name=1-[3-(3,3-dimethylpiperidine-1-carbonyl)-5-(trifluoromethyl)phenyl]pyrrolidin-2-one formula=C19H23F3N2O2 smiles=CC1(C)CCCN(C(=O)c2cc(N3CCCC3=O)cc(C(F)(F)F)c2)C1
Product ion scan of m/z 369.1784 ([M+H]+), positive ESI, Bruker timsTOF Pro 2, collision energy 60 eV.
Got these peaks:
130.067:3 131.074:7 133.027:4 133.045:3 165.052:5 166.048:4 172.038:16 173.048:5 180.063:11 183.043:3 186.017:7 186.053:3 200.033:13 200.069:13 228.064:100 256.059:32
Collision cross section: 187.9
